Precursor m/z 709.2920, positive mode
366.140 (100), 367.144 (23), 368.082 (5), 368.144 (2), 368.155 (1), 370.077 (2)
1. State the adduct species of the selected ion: [2M+Na]+
2. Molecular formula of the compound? C16H20F3N3O2
3. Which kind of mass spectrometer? Bruker timsTOF Pro 2
4. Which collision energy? 20 eV
5. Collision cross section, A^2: 259.4
